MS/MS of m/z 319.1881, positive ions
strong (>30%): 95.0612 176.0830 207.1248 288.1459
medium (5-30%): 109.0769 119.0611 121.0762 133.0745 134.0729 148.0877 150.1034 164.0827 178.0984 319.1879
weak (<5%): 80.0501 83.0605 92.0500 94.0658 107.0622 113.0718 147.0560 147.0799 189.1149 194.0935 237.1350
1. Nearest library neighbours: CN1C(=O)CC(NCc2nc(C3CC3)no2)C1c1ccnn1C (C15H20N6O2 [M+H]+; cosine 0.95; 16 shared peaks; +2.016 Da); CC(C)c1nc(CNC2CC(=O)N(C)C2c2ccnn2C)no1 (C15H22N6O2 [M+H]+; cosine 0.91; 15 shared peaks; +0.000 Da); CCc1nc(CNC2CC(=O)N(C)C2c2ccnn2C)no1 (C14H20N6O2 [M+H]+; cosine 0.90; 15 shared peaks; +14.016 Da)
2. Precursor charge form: [M+H]+
3. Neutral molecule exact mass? 318.1804
4. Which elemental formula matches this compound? C15H22N6O2
5. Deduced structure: CCCc1noc(CNC2CC(=O)N(C)C2c2ccnn2C)n1
6. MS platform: Bruker timsTOF Pro 2
7. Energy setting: 20/40/60 eV combined
8. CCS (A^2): 176.8
